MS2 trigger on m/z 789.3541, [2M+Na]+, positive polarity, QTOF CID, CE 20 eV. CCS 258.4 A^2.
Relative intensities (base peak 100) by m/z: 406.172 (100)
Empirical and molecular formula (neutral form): C19H24F3N3O2
